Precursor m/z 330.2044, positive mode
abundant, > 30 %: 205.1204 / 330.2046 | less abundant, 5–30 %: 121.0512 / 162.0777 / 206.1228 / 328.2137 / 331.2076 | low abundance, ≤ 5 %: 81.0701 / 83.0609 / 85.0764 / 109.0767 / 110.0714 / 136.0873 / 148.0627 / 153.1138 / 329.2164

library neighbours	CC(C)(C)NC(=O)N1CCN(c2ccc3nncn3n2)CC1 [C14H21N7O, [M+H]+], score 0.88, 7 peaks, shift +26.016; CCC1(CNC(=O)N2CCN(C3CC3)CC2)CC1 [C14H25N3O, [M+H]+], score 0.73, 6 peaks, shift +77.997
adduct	[M+H]+
candidate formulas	C13H24FN7O2 (-1.3 ppm), C16H23N7O (+2.2 ppm), C15H28ClN5O (-3.4 ppm), C18H29F2NS (-5.3 ppm), C9H28N7O4P (+9.4 ppm); 23 CHNOPSFCl formulas within 10 ppm
formula	C16H23N7O
precursor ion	C16H24N7O+
fragments	205.1204 C9H13N6+; 162.0777 C7H8N5+; 121.0512 C5H5N4+
groups	urea; piperazine
smiles	C1CN(C(=O)NC2CCCCC2)CCN1c1ccc2nncn2n1
instrument	Bruker timsTOF Pro 2
collision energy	20/40/60 eV combined
ccs	180.6
